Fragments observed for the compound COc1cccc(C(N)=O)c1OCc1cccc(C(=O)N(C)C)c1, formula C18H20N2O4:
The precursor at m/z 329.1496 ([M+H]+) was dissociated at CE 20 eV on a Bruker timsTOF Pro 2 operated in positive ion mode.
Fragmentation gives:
Mass	abundance
162.092	100
312.124	56
119.050	46
151.040	28
179.119	21
284.092	18
267.066	15
329.150	13
